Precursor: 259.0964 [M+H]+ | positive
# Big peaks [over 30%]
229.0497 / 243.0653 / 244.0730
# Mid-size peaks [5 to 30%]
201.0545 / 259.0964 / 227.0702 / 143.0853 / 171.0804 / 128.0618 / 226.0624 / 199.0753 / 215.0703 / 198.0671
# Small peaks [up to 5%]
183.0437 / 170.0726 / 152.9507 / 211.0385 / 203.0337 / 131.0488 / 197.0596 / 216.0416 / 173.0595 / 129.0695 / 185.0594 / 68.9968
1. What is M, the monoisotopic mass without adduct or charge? 258.0892
2. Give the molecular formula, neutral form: C15H14O4
3. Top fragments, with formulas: 244.0730 C14H12O4+; 243.0653 C14H11O4+; 229.0497 C13H9O4+; 227.0702 C14H11O3+; 201.0545 C12H9O3+
4. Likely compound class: Pyranocoumarins
5. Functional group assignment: methoxy, benzene ring
6. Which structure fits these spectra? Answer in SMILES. COc1c2c(cc3ccc(=O)oc13)C=CC(C)(C)O2
7. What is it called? Luvangetin
8. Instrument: Orbitrap ID-X
9. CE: 45% (normalized)
